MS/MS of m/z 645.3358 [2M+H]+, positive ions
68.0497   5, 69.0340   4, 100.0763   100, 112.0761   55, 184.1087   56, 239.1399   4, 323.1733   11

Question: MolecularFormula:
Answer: C15H22N4O4
Question: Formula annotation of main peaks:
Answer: 239.1399 C12H19N2O3+, 184.1087 C8H14N3O2+, 112.0761 C6H10NO+, 100.0763 C5H10NO+, 69.0340 C4H5O+, 68.0497 C4H6N+
Question: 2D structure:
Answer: Cc1noc(C2CC(OC)CN2C(=O)C2CC(C)CC(=O)N2)n1
Question: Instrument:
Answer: Bruker timsTOF Pro 2
Question: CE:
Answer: 60 eV
Question: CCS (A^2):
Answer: 237.6
